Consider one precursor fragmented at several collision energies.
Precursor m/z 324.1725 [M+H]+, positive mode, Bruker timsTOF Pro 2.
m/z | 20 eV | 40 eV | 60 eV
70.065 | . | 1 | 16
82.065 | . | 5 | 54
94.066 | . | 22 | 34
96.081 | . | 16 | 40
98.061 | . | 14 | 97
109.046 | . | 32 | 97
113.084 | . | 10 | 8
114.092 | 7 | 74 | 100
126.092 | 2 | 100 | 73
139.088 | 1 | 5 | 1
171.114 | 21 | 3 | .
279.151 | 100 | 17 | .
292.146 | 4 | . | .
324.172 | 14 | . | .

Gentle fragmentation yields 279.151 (C15H20FN2O2+) as the main ion, while stronger fragmentation makes 114.092 (C6H12NO+) the main ion.
Q: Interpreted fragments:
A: 279.151 C15H20FN2O2+, 171.114 C8H15N2O2+, 126.092 C7H12NO+, 114.092 C6H12NO+, 109.046 C7H6F+, 98.061 C5H8NO+, 96.081 C6H10N+, 82.065 C5H8N+
Q: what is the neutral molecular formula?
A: C16H22FN3O3
Q: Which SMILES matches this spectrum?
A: COCC1(C(N)=O)CCCN1CC(=O)NCc1ccccc1F
